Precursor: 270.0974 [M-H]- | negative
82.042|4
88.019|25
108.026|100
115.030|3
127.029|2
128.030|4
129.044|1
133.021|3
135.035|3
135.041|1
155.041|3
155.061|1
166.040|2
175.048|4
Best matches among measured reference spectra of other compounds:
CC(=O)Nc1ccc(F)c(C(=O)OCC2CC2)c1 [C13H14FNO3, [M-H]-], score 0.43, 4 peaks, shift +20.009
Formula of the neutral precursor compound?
C11H12F3N5
Report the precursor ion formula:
C11H11F3N5-
Top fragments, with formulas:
175.048 C7H6F3N2-, 155.041 C7H5F2N2-, 135.035 C7H4FN2-, 128.030 C6H4F2N-, 88.019 C6H2N-, 82.042 C3H4N3-
Rings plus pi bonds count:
7
Structural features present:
pyridine; trifluoromethyl
Tentative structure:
Cc1cc(C(F)(F)F)cnc1NCCc1c[nH]nn1
MS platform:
Bruker timsTOF Pro 2
Energy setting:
60 eV
Collision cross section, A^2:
159.0
